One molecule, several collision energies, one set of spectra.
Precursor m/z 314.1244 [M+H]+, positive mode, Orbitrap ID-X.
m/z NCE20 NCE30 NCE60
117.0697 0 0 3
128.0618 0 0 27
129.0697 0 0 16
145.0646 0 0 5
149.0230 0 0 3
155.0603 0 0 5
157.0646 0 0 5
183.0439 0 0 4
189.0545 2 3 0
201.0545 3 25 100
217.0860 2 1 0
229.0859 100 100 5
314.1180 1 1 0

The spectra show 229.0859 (C14H13O3+) as the strongest signal at low energy, with 201.0545 (C12H9O3+) taking its place at high energy.
- Formula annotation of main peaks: 229.0859 C14H13O3+; 201.0545 C12H9O3+; 129.0697 C10H9+; 128.0618 C10H8+
- MolecularFormula: C15H15N5O3
- Canonical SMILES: c1(CNc2nn[nH]n2)ccc(-c2ccc(C(=O)OCC)cc2)o1
